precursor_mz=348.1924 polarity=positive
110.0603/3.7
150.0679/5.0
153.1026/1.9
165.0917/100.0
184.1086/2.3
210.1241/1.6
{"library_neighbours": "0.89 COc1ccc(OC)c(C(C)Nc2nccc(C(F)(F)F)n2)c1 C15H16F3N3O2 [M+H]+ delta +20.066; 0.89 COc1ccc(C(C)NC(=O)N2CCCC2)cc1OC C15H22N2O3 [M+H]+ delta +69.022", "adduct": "[M+H]+", "candidate_formulas": "C18H25N3O4 (+1.8 ppm), C15H29ClF3NO2 (+3.5 ppm), C12H27F2N3O6 (-4.8 ppm), C16H22FN7O (-5.4 ppm); 34 CHNOPSFCl formulas within 10 ppm", "formula": "C18H25N3O4", "fragments": "165.0917 C10H13O2+; 150.0679 C7H8N3O+; 110.0603 C6H8NO+", "smiles": "O=C(NC(C)c1cc(OC)ccc1OC)N(C)Cc1c(C)noc1C", "instrument": "Bruker timsTOF Pro 2", "collision_energy": "20 eV", "ccs": "178.7"}
